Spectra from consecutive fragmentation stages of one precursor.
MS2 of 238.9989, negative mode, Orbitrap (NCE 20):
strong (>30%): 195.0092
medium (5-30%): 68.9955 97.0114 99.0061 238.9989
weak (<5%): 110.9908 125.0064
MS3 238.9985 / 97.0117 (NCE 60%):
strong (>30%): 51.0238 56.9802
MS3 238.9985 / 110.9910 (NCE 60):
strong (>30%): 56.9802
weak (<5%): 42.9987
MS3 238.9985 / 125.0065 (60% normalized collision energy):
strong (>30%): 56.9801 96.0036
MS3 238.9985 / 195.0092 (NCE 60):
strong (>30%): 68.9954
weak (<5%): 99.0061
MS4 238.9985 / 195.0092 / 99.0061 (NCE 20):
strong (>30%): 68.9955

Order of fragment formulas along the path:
C8H6F3O3S-, minus C3HF3O3 gives C5H5S-
C8H6F3O3S-, minus C3H3F3O2 gives C5H3OS-
C8H6F3O3S-, minus C2HF3O2 gives C6H5OS-
C8H6F3O3S-, minus CO2 gives C7H6F3OS-, minus C5H4S gives C2H2F3O-
PRECURSOR_TYPE: [M-H]-. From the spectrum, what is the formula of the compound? C8H7F3O3S. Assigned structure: O=C(O)c1ccc(COCC(F)(F)F)s1.
